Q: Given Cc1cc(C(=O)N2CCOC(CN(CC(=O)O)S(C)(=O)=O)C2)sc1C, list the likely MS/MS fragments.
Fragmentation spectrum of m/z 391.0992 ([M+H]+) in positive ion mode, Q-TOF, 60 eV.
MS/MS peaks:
s (above 30% of base peak): 139.0215
m (5-30%): 67.0539, 141.0180
w (below 5%): 111.0264, 77.0384
Collision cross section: 187.1
